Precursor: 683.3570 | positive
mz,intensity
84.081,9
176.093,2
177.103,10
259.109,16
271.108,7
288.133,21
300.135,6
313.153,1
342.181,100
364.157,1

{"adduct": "[2M+H]+", "neutral_mass": "341.1739", "formula": "C19H23N3O3", "smiles": "CN1C(=O)CCc2cc(NC(=O)C3CC(=O)N(CC4CC4)C3)ccc21", "instrument": "Bruker timsTOF Pro 2", "collision_energy": "20/40/60 eV combined", "ccs": "265.6"}
